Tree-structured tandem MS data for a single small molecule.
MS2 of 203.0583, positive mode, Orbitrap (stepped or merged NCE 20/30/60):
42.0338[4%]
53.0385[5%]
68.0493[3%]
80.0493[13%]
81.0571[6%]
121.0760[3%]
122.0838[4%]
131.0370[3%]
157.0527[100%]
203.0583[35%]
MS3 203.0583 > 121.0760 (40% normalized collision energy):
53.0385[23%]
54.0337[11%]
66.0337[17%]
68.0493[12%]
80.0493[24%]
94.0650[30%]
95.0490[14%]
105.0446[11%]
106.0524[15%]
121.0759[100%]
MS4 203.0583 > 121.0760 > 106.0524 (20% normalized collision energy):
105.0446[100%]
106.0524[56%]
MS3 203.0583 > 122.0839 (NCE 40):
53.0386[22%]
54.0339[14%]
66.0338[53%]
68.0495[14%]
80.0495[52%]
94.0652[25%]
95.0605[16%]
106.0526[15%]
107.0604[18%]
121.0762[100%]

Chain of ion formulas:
C8H12ClN2O2+ -(CH3ClO2)-> C7H9N2+ -(CH3)-> C6H6N2+
C8H12ClN2O2+ -(CH2ClO2)-> C7H10N2+
Question: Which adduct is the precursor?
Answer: [M+H]+
Question: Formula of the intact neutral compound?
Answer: C8H11ClN2O2
Question: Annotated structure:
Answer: Cc1nn(C(C)C(=O)O)c(C)c1Cl
Question: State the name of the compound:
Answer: 2-(4-chloro-3,5-dimethyl-1H-pyrazol-1-yl)propanoic acid
